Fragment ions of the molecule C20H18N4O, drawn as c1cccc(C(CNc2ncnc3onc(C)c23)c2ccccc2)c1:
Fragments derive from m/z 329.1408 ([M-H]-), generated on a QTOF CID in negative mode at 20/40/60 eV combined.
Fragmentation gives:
strong (>30%): 167.0865 [C13H11-]
medium (5-30%): 149.0460 [C6H5N4O-] 161.0473 [C7H5N4O-] 165.0709 [C13H9-] 329.1413 [C20H17N4O-]
weak (<5%): 106.0400 [C5H4N3-]
CCS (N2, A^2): 201.6
